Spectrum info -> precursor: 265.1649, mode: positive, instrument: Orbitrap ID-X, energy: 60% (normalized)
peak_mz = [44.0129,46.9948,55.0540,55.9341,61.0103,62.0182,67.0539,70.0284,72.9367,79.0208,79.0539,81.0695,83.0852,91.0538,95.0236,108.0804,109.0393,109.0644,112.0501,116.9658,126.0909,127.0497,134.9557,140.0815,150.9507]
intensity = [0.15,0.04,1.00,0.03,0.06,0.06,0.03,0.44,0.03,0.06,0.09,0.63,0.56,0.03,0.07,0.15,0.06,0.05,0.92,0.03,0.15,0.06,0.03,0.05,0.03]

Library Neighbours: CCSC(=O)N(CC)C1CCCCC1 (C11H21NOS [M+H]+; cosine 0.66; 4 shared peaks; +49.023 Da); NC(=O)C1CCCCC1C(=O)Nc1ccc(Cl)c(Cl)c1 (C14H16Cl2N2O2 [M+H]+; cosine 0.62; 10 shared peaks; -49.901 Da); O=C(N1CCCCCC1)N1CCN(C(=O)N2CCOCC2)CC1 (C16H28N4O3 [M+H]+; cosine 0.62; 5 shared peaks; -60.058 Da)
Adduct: [M+H]+
Formula: C13H20N4O2
Fragments: 112.0501 C4H6N3O+; 81.0695 C6H9+; 55.0540 C4H7+
Groups: amide, pyrimidine
Smiles: CCOc1ccnc(NC2CCC(C(N)=O)CC2)n1
Name: 4-[(4-ethoxypyrimidin-2-yl)amino]cyclohexane-1-carboxamide
